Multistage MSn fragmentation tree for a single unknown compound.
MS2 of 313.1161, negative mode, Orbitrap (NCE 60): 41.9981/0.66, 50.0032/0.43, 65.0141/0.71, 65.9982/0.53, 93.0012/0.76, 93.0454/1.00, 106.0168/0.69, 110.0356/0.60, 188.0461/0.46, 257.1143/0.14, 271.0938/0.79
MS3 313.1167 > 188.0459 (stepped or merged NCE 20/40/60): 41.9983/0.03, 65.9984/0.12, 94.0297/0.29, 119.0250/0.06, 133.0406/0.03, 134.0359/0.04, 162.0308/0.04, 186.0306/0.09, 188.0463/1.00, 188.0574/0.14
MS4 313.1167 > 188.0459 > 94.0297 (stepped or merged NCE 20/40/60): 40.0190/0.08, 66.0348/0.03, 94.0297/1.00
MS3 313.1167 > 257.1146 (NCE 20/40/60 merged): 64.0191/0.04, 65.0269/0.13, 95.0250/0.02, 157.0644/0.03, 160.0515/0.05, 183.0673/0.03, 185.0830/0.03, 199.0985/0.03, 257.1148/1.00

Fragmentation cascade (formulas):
C13H13N8O2- -(CN2O)-> C12H13N6O-
Adduct: [M-H]-
Formula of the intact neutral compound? C13H14N8O2
Compound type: Amines
Which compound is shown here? Molidustat
Give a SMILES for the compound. O=c1c(-n2ccnn2)c[nH]n1-c1cc(N2CCOCC2)ncn1
